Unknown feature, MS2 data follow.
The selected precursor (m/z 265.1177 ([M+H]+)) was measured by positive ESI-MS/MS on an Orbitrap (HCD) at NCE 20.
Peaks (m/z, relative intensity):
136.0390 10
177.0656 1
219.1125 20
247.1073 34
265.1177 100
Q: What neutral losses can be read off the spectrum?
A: H2O (water) to 247.1073; CH2O2 (formic acid (or H2O + CO)) to 219.1125
Q: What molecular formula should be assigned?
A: C13H16N2O4
Q: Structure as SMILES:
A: Cn1ccc(C(=O)N2CCCC(C(=O)O)C2)cc1=O
